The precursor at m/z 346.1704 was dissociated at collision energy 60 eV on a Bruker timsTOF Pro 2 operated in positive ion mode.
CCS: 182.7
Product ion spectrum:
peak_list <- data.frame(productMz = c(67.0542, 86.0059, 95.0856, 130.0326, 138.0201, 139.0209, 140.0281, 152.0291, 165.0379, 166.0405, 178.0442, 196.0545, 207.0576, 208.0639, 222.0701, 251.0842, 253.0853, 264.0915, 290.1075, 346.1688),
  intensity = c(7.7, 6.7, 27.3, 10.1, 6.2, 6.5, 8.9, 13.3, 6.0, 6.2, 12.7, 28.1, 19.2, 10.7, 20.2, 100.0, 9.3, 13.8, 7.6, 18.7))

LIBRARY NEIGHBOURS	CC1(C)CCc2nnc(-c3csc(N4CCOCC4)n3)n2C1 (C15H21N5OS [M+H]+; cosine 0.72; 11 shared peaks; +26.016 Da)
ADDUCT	[M+H]+
FORMULA	C17H23N5OS
FRAGMENTS	290.1075 C13H16N5OS+, 264.0915 C11H14N5OS+, 251.0842 C10H13N5OS+, 208.0639 C8H10N5S+, 95.0856 C7H11+, 86.0059 C3H4NS+, 67.0542 C5H7+
SMILES	c1sc(N2CCOCC2)nc1-c1nnc2n1CC1CCCC(C2)C1
NAME	4-[2-(morpholin-4-yl)-1,3-thiazol-4-yl]-3,5,6-triazatricyclo[7.3.1.0,3,7]trideca-4,6-diene
